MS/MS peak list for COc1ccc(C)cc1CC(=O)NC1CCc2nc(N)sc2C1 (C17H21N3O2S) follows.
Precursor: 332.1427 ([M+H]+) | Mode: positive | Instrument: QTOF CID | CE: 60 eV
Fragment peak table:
m/e,intensity,assignment
105.0708,100,C8H9+
111.0273,75,
77.0389,67,C6H5+
153.0491,66,C7H9N2S+
127.0335,41,C5H7N2S+
94.0659,41,C6H8N+
126.0382,38,C6H8NS+
79.0547,28,C6H7+
CCS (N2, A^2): 176.6
